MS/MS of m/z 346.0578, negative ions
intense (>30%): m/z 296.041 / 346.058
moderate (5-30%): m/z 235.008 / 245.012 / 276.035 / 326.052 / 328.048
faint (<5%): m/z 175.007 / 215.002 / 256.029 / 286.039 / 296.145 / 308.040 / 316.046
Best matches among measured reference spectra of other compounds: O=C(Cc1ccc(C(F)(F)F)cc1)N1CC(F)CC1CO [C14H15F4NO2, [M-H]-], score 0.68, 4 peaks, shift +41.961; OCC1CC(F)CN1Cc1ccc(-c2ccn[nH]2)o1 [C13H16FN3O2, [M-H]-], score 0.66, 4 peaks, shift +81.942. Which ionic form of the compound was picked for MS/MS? [M-H]-. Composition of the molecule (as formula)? C14H13ClF3N3O2. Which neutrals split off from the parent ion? FH (hydrogen fluoride) to 326.052. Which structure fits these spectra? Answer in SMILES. Cc1nn(-c2ccc(Cl)cc2)cc1C(=O)NC(CO)C(F)(F)F. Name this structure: 1-(4-chlorophenyl)-3-methyl-N-[(2R)-1,1,1-trifluoro-3-hydroxypropan-2-yl]-1H-pyrazole-4-carboxamide. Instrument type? Bruker timsTOF Pro 2. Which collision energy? 20 eV. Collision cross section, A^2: 177.0.
